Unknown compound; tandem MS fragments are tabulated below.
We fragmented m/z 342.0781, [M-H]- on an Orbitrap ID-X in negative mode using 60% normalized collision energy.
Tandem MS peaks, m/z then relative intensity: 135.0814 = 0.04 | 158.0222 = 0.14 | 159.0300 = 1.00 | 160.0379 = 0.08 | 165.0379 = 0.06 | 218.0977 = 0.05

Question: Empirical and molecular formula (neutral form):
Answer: C16H16F3NO2S
Question: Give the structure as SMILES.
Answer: c1(NS(=O)(=O)c2c(C)cc(C)cc2C)cccc(C(F)(F)F)c1
Question: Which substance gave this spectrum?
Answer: m-3M3FBS
